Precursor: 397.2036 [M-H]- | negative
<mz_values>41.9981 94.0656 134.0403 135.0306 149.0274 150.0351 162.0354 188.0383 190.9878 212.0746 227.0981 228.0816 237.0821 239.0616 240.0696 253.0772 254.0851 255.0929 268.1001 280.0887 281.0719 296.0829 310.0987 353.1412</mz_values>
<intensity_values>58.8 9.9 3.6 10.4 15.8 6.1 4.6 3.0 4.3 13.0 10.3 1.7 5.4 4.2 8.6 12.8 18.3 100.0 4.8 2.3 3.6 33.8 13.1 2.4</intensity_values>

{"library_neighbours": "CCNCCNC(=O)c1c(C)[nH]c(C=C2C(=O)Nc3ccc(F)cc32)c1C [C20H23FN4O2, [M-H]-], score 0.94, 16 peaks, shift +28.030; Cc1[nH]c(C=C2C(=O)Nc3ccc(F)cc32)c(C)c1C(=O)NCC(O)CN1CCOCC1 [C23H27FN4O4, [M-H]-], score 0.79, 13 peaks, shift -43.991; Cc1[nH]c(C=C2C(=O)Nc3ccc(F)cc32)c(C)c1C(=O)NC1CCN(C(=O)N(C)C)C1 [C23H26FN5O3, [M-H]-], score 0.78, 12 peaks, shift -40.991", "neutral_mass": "398.2118", "formula": "C22H27FN4O2", "fragments": "227.0981 C14H12FN2-; 212.0746 C13H9FN2-; 41.9981 CNO-", "diagnostic_ions": "41.9981 = cyanate", "smiles": "C(=O)(NCCN(CC)CC)c1c(C)[nH]c(C=C2C(=O)Nc3ccc(F)cc32)c1C", "name": "Sunitinib", "instrument": "Orbitrap ID-X", "collision_energy": "NCE 60"}
